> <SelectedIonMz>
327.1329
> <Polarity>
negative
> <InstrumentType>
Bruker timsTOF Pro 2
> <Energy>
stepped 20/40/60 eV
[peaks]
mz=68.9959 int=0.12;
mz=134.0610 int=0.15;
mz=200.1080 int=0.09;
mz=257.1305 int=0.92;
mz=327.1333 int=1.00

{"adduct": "[M-H]-", "formula": "C16H19F3N2O2", "precursor_ion": "C16H18F3N2O2-", "smiles": "CNC(=O)c1cccc(C(=O)NC2(C(F)(F)F)CCCCC2)c1"}
